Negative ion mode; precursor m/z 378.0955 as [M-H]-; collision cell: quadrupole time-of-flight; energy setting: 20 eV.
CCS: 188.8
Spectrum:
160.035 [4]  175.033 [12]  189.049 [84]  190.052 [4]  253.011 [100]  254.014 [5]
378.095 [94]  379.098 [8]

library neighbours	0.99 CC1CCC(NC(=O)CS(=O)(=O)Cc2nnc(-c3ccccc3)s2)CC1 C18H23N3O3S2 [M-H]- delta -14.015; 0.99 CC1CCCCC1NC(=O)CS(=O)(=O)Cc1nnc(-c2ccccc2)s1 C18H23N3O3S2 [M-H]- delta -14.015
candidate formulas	C17H21N3O3S2 (+0.9 ppm), C16H26ClNO3S2 (-3.9 ppm), C9H20ClF2N7O3S (+6.0 ppm), C13H22F4NO3PS (+8.9 ppm); 131 CHNOPSFCl formulas within 10 ppm
formula	C17H21N3O3S2
smiles	O=C(CS(=O)(=O)Cc1nnc(-c2ccccc2)s1)NC1CCCCC1
